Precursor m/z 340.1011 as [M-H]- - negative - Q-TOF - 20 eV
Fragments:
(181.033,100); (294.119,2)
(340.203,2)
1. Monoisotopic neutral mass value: 341.1086
2. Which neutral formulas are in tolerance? C19H19NO3S (-0.6 ppm), C13H20N5O2PS (+2.5 ppm), C11H18ClF6N3 (-2.8 ppm), C13H21F2NO5S (-7.3 ppm), C22H15NO3 (+9.3 ppm); 69 CHNOPSFCl formulas within 10 ppm
3. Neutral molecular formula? C19H19NO3S
4. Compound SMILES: O=C(NC1(c2ccccc2)CC1)C1CCS(=O)(=O)c2ccccc21
